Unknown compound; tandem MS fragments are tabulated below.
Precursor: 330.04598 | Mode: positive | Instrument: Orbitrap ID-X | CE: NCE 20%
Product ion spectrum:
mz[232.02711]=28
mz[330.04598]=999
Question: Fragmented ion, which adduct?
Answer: [M+H]+
Question: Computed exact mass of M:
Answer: 329.0390
Question: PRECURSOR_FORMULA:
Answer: C16H13ClN3OS+
Question: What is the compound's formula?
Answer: C16H12ClN3OS
Question: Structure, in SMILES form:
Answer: n1cc(NC(=O)c2sccc2C)cnc1-c1ccc(Cl)cc1
